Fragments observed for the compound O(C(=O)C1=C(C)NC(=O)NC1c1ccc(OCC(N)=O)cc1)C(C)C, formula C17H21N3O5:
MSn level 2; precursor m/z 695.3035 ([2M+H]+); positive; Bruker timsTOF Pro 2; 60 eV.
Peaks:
above 30% of base peak: [155.046]
5-30%: [137.035,197.093,205.064]
below 5%: [148.041]
